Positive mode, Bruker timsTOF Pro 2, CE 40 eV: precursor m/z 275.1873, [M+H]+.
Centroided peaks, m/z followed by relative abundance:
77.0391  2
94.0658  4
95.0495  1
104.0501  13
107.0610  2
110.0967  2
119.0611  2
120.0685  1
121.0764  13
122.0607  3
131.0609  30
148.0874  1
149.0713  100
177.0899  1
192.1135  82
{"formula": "C15H22N4O", "smiles": "CC(C)c1ncncc1C(=O)NCCN1CC=CCC1"}
